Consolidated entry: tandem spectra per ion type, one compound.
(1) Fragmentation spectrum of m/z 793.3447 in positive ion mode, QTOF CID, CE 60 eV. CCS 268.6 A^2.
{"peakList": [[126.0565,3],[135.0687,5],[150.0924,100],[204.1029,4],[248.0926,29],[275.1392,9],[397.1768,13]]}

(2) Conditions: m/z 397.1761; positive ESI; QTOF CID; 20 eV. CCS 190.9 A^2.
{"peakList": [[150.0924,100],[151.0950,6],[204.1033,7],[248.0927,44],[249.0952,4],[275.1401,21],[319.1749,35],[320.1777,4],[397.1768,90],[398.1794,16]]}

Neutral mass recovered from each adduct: 396.1687 from 793.3447 as [2M+H]+; 396.1688 from 397.1761 as [M+H]+.
FORMULA	C22H24N2O5
FRAGMENTS	from the [2M+H]+ precursor, 397.1768 C22H25N2O5+; 275.1392 C15H19N2O3+; 248.0926 C13H14NO4+; 204.1029 C12H14NO2+; 150.0924 C9H12NO+
SMILES	c1(N2CC(C(=O)N3CCOc4cc(O)ccc4C3)CC2=O)cc(C)ccc1OC
